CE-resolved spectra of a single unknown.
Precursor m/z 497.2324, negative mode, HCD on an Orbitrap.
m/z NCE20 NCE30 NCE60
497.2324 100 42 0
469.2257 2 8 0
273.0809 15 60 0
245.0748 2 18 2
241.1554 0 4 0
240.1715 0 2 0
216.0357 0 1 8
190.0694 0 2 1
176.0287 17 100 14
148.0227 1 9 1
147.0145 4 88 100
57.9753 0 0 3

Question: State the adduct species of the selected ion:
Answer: [M-H]-
Question: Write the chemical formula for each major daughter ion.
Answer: 273.0809 C13H13N4OS-; 245.0748 C13H13N2OS-; 176.0287 C8H6N3S-
Question: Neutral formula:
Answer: C25H34N6O3S
Question: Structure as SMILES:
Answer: CNC(C)C(=O)NC(C(=O)N1CCCC1C(=O)Nc1snnc1-c1ccccc1)C1CCCCC1
